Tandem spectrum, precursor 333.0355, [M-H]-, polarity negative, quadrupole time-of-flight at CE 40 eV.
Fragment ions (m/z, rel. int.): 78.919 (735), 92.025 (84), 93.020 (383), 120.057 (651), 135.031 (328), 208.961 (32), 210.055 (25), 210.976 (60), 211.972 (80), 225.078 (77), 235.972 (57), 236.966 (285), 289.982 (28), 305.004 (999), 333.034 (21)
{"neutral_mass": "334.0429", "precursor_ion": "C14H14BrN4O-", "fragments": "305.004 C12H10BrN4O-, 135.031 C5H3N4O-, 120.057 C6H6N3-, 93.020 C3HN4-, 78.919 Br-", "neutral_losses": "C2H4 (ethylene) to 305.004", "diagnostic_ions": "78.919 = bromide", "formula": "C14H15BrN4O", "rdbe": "9", "groups": "amide; benzene ring; aryl bromide", "smiles": "c1cc(C)c(Br)cc1C(=O)NC1(c2nnc[nH]2)CCC1", "name": "3-bromo-4-methyl-N-[1-(4H-1,2,4-triazol-3-yl)cyclobutyl]benzamide"}
